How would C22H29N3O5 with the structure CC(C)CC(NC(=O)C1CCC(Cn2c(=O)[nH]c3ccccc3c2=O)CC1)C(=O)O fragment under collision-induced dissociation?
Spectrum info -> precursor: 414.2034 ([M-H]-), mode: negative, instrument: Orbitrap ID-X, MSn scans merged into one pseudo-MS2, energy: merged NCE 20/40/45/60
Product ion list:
41.9982 522 CNO-
118.0294 113
130.0867 140 C6H12NO2-
161.0349 999 C8H5N2O2-
174.0427 57 C9H6N2O2-
255.1126 28 C15H15N2O2-
282.1236 38 C16H16N3O2-
283.1075 868 C16H15N2O3-
352.2009 76 C21H26N3O2-
370.2117 393 C21H28N3O3-
414.2016 74 C22H28N3O5-
